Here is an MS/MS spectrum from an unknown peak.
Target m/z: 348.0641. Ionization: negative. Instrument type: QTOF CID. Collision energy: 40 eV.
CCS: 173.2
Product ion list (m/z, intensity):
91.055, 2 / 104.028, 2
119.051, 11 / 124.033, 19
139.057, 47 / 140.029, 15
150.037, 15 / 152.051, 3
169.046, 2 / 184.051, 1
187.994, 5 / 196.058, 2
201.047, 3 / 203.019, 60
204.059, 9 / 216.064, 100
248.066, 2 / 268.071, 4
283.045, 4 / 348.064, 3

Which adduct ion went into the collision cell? [M-H]-
Formula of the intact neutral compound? C13H14F3N3O3S
IHD? 7
SMILES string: COc1ccc(S(=O)(=O)Nc2cnn(CC(F)F)c2)c(C)c1F
